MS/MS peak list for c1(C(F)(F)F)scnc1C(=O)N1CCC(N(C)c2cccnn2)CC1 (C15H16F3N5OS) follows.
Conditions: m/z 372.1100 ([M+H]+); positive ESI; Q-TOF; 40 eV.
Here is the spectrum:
- 110.069 : 0.215 (C5H8N3+)
- 151.978 : 0.033 (C4HF3NS+)
- 179.973 : 1.000 (C5HF3NOS+)
- 197.984 : 0.038 (C8H2F2NOS+)
- 209.000 : 0.155 (C6H4F3N2OS+)
- 243.040 : 0.075 (C10H9F2N2OS+)
- 263.047 : 0.031 (C10H10F3N2OS+)
Ion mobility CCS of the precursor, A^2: 176.6
